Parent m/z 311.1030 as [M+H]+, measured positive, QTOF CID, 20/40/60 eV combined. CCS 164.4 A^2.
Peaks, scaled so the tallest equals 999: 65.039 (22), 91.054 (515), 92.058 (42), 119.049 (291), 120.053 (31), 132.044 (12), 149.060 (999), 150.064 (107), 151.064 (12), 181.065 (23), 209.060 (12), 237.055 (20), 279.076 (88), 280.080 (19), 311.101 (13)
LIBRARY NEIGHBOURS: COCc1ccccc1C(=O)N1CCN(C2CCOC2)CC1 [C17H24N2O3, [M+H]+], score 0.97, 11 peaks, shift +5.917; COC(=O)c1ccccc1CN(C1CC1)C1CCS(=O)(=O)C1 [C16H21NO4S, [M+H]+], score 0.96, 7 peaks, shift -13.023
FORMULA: C17H14N2O4
FRAGMENTS: 149.060 C9H9O2+, 119.049 C8H7O+, 91.054 C7H7+
DIAGNOSTIC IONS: 91.054 = benzyl/tropylium
SMILES: c1(C(=O)OC)ccccc1COc1ccccc1-c1nnco1
NAME: methyl 2-{[2-(1,3,4-oxadiazol-2-yl)phenoxy]methyl}benzoate
